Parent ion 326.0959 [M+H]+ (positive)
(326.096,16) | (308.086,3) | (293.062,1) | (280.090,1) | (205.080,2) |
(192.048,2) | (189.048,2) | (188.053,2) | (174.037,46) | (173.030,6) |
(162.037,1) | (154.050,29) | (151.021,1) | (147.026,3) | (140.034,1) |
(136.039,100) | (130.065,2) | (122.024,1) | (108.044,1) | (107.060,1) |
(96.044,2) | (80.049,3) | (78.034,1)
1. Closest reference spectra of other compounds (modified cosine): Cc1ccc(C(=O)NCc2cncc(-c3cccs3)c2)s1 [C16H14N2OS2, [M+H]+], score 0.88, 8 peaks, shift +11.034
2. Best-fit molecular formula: C17H15N3O2S
3. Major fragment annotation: 308.086 C17H14N3OS+, 174.037 C10H8NS+, 173.030 C10H7NS+, 136.039 C7H6NO2+, 80.049 C5H6N+
4. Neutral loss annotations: H2O (water) to 308.086
5. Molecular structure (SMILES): COc1ncccc1C(=O)NCc1cncc(-c2ccsc2)c1
6. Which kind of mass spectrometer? Orbitrap ID-X
7. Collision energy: 45% (normalized)
